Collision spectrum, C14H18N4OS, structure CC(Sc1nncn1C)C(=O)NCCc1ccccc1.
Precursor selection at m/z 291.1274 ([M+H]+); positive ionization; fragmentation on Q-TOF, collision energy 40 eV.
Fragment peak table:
over 30%: 105.070 [C8H9+] 142.044 [C5H8N3S+] | 5 to 30%: 170.039 [C6H8N3OS+] 131.086 148.112 [C10H14N+] 84.056 [C3H6N3+] 116.028 [C3H6N3S+] 91.054 [C7H7+] 103.055 [C8H7+] | up to 5%: 79.054 [C6H7+] 77.039 [C6H5+]
